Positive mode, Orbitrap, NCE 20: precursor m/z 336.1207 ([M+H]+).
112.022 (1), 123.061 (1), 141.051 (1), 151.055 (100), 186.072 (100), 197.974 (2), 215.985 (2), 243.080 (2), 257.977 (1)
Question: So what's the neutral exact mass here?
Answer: 335.1133
Question: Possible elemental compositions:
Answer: C12H24ClF2NO3S (+0.2 ppm), C18H16F3NO2 (+0.3 ppm), C11H24F2NO4PS (+0.7 ppm), C13H22FN3O2S2 (-1.0 ppm); 36 CHNOPSFCl formulas within 5 ppm
Question: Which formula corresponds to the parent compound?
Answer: C18H16F3NO2
Question: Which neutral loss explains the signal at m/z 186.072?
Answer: C9H7FO
Question: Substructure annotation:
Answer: amide, benzene ring, aryl fluoride
Question: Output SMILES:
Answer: CC(C(=O)NC1CCOc2c(F)cccc21)c1c(F)cccc1F
